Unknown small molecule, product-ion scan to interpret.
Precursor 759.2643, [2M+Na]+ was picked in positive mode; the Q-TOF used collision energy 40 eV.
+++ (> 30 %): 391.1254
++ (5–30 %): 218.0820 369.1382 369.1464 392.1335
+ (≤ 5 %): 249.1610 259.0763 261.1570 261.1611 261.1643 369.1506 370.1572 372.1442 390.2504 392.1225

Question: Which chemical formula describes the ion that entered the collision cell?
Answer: C40H40N4NaO10+
Question: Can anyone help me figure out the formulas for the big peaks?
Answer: 218.0820 C12H12NO3+
Question: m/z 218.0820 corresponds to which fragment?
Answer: C12H12NO3+
Question: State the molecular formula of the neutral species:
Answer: C20H20N2O5
Question: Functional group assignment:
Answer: carboxylic acid, amide, lactam, benzene ring
Question: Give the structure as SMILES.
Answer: CC1Oc2ccccc2N(CCC(=O)NC(C(=O)O)c2ccccc2)C1=O
